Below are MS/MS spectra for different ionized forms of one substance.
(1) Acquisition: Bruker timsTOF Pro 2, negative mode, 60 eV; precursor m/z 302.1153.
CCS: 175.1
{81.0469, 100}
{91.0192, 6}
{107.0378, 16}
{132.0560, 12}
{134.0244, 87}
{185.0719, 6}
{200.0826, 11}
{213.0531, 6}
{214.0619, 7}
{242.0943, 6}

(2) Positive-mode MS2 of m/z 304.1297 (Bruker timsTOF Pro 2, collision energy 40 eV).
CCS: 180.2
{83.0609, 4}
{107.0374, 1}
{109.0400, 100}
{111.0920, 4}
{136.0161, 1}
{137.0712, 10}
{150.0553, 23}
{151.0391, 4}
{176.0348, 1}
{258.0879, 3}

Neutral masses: 303.1226 from 302.1153 as [M-H]-; 303.1224 from 304.1297 as [M+H]+.
{"formula": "C15H17N3O4", "fragments": "from the [M+H]+ precursor, 151.0391 C8H7O3+, 150.0553 C8H8NO2+, 137.0712 C7H9N2O+, 109.0400 C5H5N2O+, 83.0609 C4H7N2+", "name": "4-(1-ethyl-3-methyl-1H-pyrazole-5-amido)-2-methoxybenzoic acid", "smiles": "CCn1nc(C)cc1C(=O)Nc1ccc(C(=O)O)c(OC)c1"}
